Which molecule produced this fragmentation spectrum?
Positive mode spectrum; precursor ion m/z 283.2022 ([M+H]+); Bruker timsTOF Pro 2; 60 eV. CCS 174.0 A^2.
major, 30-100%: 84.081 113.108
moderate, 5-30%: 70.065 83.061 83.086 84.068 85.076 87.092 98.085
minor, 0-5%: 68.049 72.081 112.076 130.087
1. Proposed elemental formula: C15H26N2O3
2. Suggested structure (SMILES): CC(CC(=O)O)N1CCN(C(=O)CC2CCCC2)CC1
